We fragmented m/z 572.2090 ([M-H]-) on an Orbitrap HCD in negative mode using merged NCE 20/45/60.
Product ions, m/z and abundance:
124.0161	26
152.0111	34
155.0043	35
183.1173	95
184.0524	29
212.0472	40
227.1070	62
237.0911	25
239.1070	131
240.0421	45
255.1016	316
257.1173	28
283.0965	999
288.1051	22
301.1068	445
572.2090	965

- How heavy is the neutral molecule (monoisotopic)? 573.2185
- Candidate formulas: C16H38F2N7O9PS (+0.9 ppm), C27H39ClF2N3O2PS (+1.0 ppm), C21H41ClF4N3O4PS (-3.0 ppm), C33H35NO6S (-3.9 ppm); 254 CHNOPSFCl formulas within 5 ppm
- Elemental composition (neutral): C33H35NO6S
- Fragment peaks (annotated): 283.0965 C17H15O4-, 255.1016 C16H15O3-, 240.0421 C14H8O4-, 239.1070 C16H15O2-, 227.1070 C15H15O2-, 212.0472 C13H8O3-, 155.0043 C6H5NO2S-, 152.0111 C7H4O4-
- Output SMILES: CC(C)c1ccccc1Cc1cc(C(=O)Nc2ccc(S(=O)(=O)c3ccccc3C(C)(C)C)cc2)c(O)c(O)c1O
- Which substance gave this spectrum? TW-37
